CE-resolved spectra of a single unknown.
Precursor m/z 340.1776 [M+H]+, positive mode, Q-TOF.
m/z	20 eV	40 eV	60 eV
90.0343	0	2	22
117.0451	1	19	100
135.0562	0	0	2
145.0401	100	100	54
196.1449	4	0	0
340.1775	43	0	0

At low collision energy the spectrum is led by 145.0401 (C8H5N2O+); at high energy, 117.0451 (C7H5N2+) takes over.
Give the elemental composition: C18H21N5O2
Annotation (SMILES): COCC1CN(C(=O)c2ccc3[nH]cnc3c2)CC1c1cnn(C)c1
Known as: 5-[(3S,4R)-3-(methoxymethyl)-4-(1-methyl-1H-pyrazol-4-yl)pyrrolidine-1-carbonyl]-1H-1,3-benzodiazole
